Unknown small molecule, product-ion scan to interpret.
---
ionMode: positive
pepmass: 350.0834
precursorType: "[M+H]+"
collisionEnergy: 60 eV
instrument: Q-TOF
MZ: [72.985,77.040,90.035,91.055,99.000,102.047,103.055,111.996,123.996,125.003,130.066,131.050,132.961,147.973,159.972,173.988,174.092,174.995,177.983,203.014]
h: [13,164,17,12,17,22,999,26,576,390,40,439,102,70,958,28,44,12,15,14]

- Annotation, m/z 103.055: C8H7+
- Formula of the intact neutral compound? C17H17Cl2N3O
- How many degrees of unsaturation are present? 10
- Functional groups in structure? lactam, tertiary amine, benzene ring, pyridine, aryl chloride
- Substance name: 1-[(3,5-dichloropyridin-2-yl)methyl]-7-phenyl-1,4-diazepan-5-one
- Propose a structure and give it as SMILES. O=C1CC(c2ccccc2)N(Cc2ncc(Cl)cc2Cl)CCN1
